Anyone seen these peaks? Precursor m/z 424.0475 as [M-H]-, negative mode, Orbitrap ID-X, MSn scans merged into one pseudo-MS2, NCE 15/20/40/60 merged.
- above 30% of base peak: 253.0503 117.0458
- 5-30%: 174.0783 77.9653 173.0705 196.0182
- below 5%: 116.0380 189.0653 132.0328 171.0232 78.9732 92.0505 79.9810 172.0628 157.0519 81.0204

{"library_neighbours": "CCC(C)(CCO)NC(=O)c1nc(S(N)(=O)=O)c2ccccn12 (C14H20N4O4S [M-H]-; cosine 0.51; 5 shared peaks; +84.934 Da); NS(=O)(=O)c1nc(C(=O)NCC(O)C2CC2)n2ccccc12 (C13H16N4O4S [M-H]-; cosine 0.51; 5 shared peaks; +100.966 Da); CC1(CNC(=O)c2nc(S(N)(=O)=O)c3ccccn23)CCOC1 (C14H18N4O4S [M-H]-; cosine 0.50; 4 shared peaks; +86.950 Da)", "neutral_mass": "425.0540", "formula": "C15H13F2N7O2S2", "smiles": "Nc1nc(Nc2ccc(S(N)(=O)=O)cc2)nn1C(=S)Nc1c(F)cccc1F", "name": "Cdk1/2 Inhibitor III"}
